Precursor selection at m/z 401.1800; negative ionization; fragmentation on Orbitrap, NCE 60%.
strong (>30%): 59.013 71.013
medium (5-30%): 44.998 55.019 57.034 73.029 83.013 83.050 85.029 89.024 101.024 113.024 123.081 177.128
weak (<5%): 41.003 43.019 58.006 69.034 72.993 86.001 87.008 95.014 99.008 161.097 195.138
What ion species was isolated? [M-H]-. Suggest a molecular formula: C19H30O9. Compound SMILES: CC(CCC1C(C(=O)O)=CC(=O)CC1(C)C)OC1OC(CO)C(O)C(O)C1O. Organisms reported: Ornithogalum umbellatum.
